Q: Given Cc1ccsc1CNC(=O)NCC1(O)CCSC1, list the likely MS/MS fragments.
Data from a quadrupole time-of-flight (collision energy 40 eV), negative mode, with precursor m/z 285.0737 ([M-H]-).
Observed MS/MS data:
m/z=104.0181 | RelativeIntensity=100 | id=C3H6NOS-
m/z=132.0509 | RelativeIntensity=26 | id=C5H10NOS-
m/z=97.0120 | RelativeIntensity=10 | id=C5H5S-
m/z=82.0316 | RelativeIntensity=6
m/z=223.0537 | RelativeIntensity=5 | id=C10H11N2O2S-
m/z=114.0347 | RelativeIntensity=2
